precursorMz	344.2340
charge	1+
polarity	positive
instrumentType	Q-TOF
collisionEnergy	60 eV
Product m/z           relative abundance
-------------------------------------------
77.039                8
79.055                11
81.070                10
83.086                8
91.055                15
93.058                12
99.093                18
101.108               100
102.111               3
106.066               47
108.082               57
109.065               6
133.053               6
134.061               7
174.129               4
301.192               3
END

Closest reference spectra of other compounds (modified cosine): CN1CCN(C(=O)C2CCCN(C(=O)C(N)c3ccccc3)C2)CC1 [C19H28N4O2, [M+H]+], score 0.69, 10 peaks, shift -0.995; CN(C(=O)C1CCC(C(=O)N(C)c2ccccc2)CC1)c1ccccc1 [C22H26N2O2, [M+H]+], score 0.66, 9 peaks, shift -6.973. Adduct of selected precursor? [M+H]+. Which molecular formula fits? C20H29N3O2. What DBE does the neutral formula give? 8. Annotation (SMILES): CN1CCN(C(=O)Cc2cccc(NC(=O)CC3CCCC3)c2)CC1.
